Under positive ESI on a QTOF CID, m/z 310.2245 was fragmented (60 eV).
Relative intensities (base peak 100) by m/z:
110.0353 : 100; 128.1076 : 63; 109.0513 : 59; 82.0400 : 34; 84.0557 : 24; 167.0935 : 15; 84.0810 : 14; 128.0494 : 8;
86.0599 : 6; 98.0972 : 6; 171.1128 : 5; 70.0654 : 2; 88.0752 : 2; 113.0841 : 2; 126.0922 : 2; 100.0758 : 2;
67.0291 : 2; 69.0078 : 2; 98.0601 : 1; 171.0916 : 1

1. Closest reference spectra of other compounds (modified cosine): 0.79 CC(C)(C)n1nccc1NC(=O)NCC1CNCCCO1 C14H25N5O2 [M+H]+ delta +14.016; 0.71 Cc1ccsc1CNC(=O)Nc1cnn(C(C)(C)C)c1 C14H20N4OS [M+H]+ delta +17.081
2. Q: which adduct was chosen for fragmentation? [M+H]+
3. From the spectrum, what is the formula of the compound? C15H27N5O2
4. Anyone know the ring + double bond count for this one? 5
5. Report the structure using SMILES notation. CC(CN1CCOCC1)NC(=O)Nc1ccnn1C(C)(C)C
6. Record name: 3-(1-tert-butyl-1H-pyrazol-5-yl)-1-[1-(morpholin-4-yl)propan-2-yl]urea
